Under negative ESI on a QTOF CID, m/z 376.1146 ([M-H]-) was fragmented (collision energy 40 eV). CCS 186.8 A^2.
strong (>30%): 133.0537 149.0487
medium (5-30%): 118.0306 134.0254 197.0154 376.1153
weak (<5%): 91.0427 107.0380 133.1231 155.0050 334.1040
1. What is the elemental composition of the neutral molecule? C18H20FN3O3S
2. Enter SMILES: CC(=O)Nc1ccc(S(=O)(=O)N2CCN(c3ccccc3F)CC2)cc1
